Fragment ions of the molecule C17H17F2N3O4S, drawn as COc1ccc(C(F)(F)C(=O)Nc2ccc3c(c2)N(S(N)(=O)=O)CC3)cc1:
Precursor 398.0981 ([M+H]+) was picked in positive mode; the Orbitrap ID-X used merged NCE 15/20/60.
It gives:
STRONG (above 30% of base peak): 249.1016	277.0970	278.1051	358.0853 | MEDIUM (5-30%): 263.0813	297.1037	378.0917
